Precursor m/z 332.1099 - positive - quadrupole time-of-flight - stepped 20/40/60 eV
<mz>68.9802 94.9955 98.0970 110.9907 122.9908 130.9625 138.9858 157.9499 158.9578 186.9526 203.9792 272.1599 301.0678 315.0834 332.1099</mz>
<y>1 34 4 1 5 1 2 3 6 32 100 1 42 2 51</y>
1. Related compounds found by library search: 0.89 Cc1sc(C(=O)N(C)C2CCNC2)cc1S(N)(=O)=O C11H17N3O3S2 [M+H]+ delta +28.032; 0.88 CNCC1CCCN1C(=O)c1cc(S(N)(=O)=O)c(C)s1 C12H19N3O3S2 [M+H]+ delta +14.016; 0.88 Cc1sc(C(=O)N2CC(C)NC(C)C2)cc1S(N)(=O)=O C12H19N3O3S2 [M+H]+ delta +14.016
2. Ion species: [M+H]+
3. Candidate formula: C13H21N3O3S2
4. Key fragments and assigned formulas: 301.0678 C12H17N2O3S2+; 203.9792 C6H6NO3S2+; 94.9955 C5H3S+
5. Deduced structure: CNCC1CCN(C(=O)c2cc(S(N)(=O)=O)c(C)s2)CC1
